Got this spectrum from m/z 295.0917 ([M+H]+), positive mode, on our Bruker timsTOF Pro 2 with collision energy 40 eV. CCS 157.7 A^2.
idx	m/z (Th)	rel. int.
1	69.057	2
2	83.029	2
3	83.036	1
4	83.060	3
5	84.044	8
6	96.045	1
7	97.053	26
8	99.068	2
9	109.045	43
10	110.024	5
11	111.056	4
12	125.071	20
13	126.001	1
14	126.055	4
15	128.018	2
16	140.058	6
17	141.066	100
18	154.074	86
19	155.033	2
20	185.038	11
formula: C14H15FN2O2S
rdbe: 8
smiles: Cn1c(CSCc2cccc(F)c2)cc(=O)n(C)c1=O
